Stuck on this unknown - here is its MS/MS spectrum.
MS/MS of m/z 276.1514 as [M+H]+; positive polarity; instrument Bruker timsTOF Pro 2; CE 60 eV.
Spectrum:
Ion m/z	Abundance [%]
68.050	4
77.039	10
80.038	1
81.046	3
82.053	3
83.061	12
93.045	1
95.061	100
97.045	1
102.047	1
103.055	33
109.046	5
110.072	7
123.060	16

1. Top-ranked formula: C15H18FN3O
2. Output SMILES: n1(C)nccc1CNC(=O)CC(C)c1ccc(F)cc1
